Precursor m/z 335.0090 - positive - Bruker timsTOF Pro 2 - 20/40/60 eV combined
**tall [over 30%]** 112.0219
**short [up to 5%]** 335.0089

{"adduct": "[M+H]+", "candidate_formulas": "C12H12ClFN2O2S2 (+1.3 ppm), C8H2F4N8OS (+2.6 ppm), C7H6F4N4O5S (+6.6 ppm), C20H2F4O (-7.3 ppm); 115 CHNOPSFCl formulas within 10 ppm", "formula": "C12H12ClFN2O2S2", "smiles": "Cc1cc(S(=O)(=O)NC(C)c2nccs2)c(Cl)cc1F"}
